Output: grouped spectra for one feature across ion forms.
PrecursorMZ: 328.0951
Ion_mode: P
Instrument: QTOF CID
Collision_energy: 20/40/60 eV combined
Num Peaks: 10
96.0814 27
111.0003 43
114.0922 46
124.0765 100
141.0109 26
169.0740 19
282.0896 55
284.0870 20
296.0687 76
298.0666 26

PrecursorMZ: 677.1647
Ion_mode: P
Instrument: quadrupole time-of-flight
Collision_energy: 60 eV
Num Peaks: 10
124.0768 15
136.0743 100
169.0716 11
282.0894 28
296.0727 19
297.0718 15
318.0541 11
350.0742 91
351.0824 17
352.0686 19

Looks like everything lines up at 327.0878 from 328.0951 as [M+H]+, 327.0877 from 677.1647 as [2M+Na]+ neutral.
Question: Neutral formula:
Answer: C15H18ClNO5
Question: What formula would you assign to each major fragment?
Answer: from the [2M+Na]+ precursor, 282.0894 C14H17ClNO3+, 136.0743 C6H11NNaO+, 124.0768 C7H10NO+
Question: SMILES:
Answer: COCC1(C(=O)O)CCCN1C(=O)COc1cccc(Cl)c1
Question: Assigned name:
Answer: 1-[2-(3-chlorophenoxy)acetyl]-2-(methoxymethyl)pyrrolidine-2-carboxylic acid
